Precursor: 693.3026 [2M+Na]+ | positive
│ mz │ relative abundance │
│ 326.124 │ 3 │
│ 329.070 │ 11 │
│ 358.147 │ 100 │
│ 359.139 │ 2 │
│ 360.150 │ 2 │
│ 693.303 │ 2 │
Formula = C13H20F3N5O2
Rdbe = 5
Smiles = COCc1nnc(CNC(=O)N2CCCC(C(F)(F)F)C2C)[nH]1
Name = N-{[5-(methoxymethyl)-4H-1,2,4-triazol-3-yl]methyl}-2-methyl-3-(trifluoromethyl)piperidine-1-carboxamide
Instrument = Bruker timsTOF Pro 2
Collision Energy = 20/40/60 eV combined
Ccs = 238.1
